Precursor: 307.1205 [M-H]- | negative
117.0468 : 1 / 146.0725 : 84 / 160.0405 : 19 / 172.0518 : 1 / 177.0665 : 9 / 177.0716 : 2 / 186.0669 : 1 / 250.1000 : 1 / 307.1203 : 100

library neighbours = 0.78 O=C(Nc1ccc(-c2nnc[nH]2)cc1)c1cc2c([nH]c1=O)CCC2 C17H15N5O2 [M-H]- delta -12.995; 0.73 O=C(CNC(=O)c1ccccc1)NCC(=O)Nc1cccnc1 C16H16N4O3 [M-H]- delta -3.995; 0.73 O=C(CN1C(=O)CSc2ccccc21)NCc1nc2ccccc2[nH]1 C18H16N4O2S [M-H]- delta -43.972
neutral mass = 308.1273
candidate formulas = C17H16N4O2 (+1.5 ppm), C12H16F4N4O (+5.7 ppm), C11H18F2N4O4 (-6.0 ppm), C8H19F3N4O5 (-9.7 ppm); 35 CHNOPSFCl formulas within 10 ppm
formula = C17H16N4O2
fragments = 177.0665 C9H9N2O2-; 160.0405 C9H6NO2-; 146.0725 C8H8N3-
smiles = O=C(CNC(=O)c1ccccc1)NCc1nc2ccccc2[nH]1
instrument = Bruker timsTOF Pro 2
collision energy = 20 eV
ccs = 172.0
